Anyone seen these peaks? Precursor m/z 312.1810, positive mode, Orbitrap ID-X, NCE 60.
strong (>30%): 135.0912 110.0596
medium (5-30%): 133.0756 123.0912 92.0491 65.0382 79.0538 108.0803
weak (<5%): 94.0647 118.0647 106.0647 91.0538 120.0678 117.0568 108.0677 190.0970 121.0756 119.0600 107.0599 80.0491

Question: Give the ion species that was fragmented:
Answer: [M+H]+
Question: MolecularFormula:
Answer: C17H21N5O
Question: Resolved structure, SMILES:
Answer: CN(C)c1ncccc1CNC(=O)c1ncnc2c1CCCC2
